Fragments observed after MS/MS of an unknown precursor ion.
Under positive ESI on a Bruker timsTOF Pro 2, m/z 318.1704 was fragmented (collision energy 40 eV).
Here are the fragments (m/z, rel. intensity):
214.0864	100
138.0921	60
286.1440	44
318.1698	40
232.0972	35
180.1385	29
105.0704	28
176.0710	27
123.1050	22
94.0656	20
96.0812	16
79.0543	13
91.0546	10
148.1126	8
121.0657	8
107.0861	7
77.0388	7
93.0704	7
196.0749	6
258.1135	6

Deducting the [M+H]+ adduct from the precursor gives 318.1704 - 1.0073 = 317.1631 Da.
Formula: C18H23NO4, +1.3 ppm, RDBE 8 (one of 26 candidates at 10 ppm).
Identify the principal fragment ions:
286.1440 C17H20NO3+, loss of methanol (CH4O)
232.0972 C13H14NO3+, loss of C5H10O
214.0864 C13H12NO2+, loss of C5H12O2
180.1385 C11H18NO+, loss of C7H6O3
176.0710 C10H10NO2+, loss of C8H14O2
138.0921 C8H12NO+, loss of C10H12O3
123.1050 C8H13N+, loss of C10H11O4
105.0704 C8H9+, loss of C10H15NO4
79.0543 C6H7+, loss of C12H17NO4
Substructures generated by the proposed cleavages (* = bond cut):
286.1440 *C1C2CC3CN(CCOc4cccc(C(=O)O)c4)C1C3C2
180.1385 *CCN1CC2CC3CC2C1C3OC
138.0921 *OC1C2CC3CN(*)C1C3C2
123.1050 *C1C2CC3CN(*)C1C3C2
Verdict: COC1C2CC3CN(CCOc4cccc(C(=O)O)c4)C1C3C2 (formula C18H23NO4).
